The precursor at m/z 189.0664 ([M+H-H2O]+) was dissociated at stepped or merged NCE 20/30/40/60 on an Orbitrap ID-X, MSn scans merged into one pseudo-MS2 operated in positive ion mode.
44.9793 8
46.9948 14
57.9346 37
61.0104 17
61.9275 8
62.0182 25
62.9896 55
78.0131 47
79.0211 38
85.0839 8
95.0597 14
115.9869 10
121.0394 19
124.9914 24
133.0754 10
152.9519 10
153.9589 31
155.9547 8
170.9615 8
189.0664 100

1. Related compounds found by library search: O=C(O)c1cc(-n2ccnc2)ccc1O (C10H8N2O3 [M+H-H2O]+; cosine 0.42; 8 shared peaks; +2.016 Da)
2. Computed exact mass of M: 206.0691
3. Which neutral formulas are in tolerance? C10H10N2O3 (+2.6 ppm), C7H11FN2O4 (-2.9 ppm), C8H12F2N2S (+3.7 ppm)
4. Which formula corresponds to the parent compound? C10H10N2O3
5. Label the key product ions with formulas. 133.0754 C8H9N2+, 121.0394 C6H5N2O+, 95.0597 C5H7N2+
6. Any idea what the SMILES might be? O=C(O)C1CC1C(=O)Nc1ccncc1
